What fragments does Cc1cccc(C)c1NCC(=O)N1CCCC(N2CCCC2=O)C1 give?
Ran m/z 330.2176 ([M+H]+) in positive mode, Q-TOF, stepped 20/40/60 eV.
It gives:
strong (>30%): 134.097 [C9H12N+] 169.134 [C9H17N2O+] 330.218 [C19H28N3O2+]
medium (5-30%): 77.039 [C6H5+] 79.055 [C6H7+] 84.081 [C5H10N+] 105.070 [C8H9+]
weak (<5%): 103.054 [C8H7+]
CCS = 177.6
